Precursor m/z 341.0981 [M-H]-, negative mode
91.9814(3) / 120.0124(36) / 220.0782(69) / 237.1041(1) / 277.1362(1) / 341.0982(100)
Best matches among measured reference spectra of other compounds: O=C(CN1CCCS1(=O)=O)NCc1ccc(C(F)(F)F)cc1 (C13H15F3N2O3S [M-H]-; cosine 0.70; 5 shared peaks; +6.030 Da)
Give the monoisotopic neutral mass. 342.1050
Possible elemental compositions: C15H19FN2O4S (+1.2 ppm), C18H18F4S (-3.4 ppm), C16H20FO5P (+6.2 ppm); 85 CHNOPSFCl formulas within 10 ppm
Predicted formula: C15H19FN2O4S
Proposed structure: O=C(c1cc(F)ccc1O)N1CCCC(N2CCCS2(=O)=O)C1
Instrument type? Bruker timsTOF Pro 2
Energy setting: 20 eV
Collision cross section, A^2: 173.3
